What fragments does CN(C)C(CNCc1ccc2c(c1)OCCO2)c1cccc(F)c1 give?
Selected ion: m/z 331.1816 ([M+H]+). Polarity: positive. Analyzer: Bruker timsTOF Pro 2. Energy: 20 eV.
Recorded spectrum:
MAJOR, 30-100%:
149.060 [C9H9O2+] 286.124 [C17H17FNO2+]
MODERATE, 5-30%:
166.103 [C10H13FN+] 257.098 [C16H14FO2+] 269.098 [C17H14FO2+] 331.182 [C19H24FN2O2+]
Ion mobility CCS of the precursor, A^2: 176.4
